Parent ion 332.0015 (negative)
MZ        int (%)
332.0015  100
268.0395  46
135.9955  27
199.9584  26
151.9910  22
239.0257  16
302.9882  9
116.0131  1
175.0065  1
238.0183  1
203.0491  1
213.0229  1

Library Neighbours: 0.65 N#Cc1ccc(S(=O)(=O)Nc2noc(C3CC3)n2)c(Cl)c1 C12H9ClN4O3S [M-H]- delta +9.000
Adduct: [M-H]-
Formula: C13H8ClN5O2S
Rdbe: 12
Smiles: N#Cc1ccc(S(=O)(=O)Nc2ccc3[nH]nnc3c2)cc1Cl
Name: N-(1H-1,2,3-benzotriazol-5-yl)-3-chloro-4-cyanobenzene-1-sulfonamide
Instrument: Bruker timsTOF Pro 2
Collision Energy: stepped 20/40/60 eV
Ccs: 170.4
